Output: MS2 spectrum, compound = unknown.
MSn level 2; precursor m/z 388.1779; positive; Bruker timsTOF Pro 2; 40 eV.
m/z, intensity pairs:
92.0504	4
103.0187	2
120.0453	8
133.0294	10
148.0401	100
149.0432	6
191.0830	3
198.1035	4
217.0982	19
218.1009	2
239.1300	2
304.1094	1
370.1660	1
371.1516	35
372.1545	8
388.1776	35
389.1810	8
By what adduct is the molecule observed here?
[M+H]+
Which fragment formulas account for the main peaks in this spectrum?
371.1516 C22H19N4O2+; 217.0982 C12H13N2O2+; 148.0401 C8H6NO2+; 133.0294 C8H5O2+; 120.0453 C7H6NO+
Which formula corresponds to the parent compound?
C22H21N5O2
Rings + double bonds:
15
Structure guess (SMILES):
NC(=O)c1cccc(C(=O)N2CCN(c3ccnc(-c4ccccc4)n3)CC2)c1
